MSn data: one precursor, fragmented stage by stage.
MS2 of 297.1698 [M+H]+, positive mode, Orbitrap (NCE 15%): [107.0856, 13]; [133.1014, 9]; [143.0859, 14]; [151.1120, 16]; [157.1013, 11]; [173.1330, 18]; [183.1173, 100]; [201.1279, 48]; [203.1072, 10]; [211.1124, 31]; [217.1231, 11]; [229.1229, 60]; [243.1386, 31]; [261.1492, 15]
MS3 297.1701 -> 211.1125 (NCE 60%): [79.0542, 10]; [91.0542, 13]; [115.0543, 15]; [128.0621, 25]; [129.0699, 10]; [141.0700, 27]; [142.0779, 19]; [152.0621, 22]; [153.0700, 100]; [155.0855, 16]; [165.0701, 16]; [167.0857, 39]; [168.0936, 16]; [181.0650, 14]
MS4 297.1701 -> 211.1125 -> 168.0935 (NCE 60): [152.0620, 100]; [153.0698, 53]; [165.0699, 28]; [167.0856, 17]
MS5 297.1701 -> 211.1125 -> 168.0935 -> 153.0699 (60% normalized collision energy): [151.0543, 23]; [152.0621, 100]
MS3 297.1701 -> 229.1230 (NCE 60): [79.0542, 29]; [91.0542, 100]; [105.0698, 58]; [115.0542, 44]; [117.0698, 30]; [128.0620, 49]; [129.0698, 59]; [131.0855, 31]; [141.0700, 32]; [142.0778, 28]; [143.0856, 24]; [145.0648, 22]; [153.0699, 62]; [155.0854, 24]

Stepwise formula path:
C16H25O5+ -(CH10O4)-> C15H15O+ -(C2H3O)-> C13H12+ -(CH3)-> C12H9+
C16H25O5+ -(CH8O3)-> C15H17O2+
{"formula": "C16H24O5", "smiles": "C=CC1(C)CC(O)C(C(=C)C(=O)OC)C(O)C1C(=C)CO", "name": "METHYL 2-[4-ETHENYL-2,6-DIHYDROXY-3-(3-HYDROXYPROP-1-EN-2-YL)-4-METHYLCYCLOHEXYL]PROP-2-ENOATE"}
